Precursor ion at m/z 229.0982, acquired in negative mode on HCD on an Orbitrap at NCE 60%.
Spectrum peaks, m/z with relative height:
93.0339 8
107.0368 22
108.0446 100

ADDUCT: [M-H]-
NEUTRAL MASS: 230.1055
FORMULA: C13H14N2O2
GROUPS: phenol; aniline nitrogen; benzene ring
NAME: 2,2'-Methylenebis(4-aminophenol)
SMILES: Oc1ccc(N)cc1Cc1cc(N)ccc1O
